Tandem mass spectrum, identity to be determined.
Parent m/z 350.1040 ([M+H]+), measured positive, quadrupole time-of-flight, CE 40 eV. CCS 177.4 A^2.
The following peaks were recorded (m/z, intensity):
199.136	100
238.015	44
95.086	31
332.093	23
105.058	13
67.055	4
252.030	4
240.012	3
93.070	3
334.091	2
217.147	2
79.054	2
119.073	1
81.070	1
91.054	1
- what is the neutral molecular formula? C15H18F3NO3S
- Which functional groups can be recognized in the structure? sulfone; alcohol; aniline nitrogen; benzene ring; pyrrolidine; trifluoromethyl
- Which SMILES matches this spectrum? O=S(=O)(c1ccc(N2CC3CCC(O)CC3C2)cc1)C(F)(F)F
